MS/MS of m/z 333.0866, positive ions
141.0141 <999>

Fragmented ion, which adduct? [M+H]+
Anyone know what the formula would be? C17H14F2N2OS
Fragmentation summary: 141.0141 C7H3F2O+
Write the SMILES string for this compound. c1cc(F)c(C(=O)Nc2sc3c(c2C#N)CC(C)CC3)c(F)c1
Which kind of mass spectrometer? Orbitrap ID-X
CE: NCE 60%
